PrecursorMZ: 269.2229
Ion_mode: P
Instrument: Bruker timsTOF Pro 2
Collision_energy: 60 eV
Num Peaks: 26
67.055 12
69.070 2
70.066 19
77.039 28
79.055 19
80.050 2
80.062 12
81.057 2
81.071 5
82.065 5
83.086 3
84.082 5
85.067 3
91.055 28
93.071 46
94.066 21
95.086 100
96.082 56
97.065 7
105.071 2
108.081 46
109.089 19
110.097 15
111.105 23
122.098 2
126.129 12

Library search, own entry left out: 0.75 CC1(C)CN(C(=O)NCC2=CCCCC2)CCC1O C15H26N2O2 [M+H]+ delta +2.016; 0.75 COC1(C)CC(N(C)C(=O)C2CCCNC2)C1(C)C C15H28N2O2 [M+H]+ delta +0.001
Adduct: [M+H]+
Possible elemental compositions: C15H28N2O2 (+2.0 ppm), C8H25FN8O (+7.8 ppm)
Best-fit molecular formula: C15H28N2O2
What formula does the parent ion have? C15H29N2O2+
What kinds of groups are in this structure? amide; methoxy; primary amine
Any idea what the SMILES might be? COC1(C)CC(N(C)C(=O)CC2(N)CCC2)C1(C)C
